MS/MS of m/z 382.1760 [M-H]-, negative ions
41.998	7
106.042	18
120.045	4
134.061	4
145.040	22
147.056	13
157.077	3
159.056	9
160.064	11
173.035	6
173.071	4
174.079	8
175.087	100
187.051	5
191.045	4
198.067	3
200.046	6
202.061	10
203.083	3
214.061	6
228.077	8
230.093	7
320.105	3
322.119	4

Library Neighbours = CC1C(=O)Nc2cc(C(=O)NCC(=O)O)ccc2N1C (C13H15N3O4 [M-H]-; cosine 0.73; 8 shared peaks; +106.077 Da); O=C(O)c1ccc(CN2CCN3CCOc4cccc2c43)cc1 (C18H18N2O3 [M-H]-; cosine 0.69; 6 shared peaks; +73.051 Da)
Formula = C21H25N3O4
Diagnostic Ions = 41.998 = cyanate
Smiles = c1cccc(CN(CCO)C(=O)c2ccc3c(c2)NC(=O)C(C)N3C)c1OC
Instrument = Orbitrap ID-X
Collision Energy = NCE 60%
